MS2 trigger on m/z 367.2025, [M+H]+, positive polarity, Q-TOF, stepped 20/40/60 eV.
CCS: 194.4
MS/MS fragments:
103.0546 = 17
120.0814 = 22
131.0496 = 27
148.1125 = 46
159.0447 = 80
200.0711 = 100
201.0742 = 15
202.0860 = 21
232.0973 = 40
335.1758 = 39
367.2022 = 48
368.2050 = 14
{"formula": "C22H26N2O3", "groups": "amide, methoxy, aniline nitrogen, benzene ring, furan", "smiles": "c1ccc(N(CC)CCNC(=O)c2oc3ccccc3c2COC)cc1C"}
